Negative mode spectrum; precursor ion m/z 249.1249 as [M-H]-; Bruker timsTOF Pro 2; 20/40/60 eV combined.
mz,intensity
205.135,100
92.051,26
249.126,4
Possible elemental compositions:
C13H18N2O3 (+1.7 ppm), C11H20F2N2S (+2.6 ppm), C8H19ClN6O (+5.2 ppm), C7H19N6O2P (+5.9 ppm); 10 CHNOPSFCl formulas within 10 ppm
Deduce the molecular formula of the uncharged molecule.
C13H18N2O3
Major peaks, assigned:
205.135 C12H17N2O-, 92.051 C6H6N-
Predicted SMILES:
Cc1nc(C(=O)NC(C)C(C)C)ccc1C(=O)O
What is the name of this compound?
2-methyl-6-[(3-methylbutan-2-yl)carbamoyl]pyridine-3-carboxylic acid
